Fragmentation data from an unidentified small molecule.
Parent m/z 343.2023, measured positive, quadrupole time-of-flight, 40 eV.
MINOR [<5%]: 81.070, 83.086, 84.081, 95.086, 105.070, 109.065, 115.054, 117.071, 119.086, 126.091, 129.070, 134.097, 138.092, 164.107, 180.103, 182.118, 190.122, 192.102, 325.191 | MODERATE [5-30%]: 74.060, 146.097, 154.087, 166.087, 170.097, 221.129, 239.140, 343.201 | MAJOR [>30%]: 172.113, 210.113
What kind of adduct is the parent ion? [M+H]+. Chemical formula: C20H26N2O3. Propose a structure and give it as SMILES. O=C1CC2(CCCC2)C(=O)N1CC(O)CN1CCc2ccccc2C1.
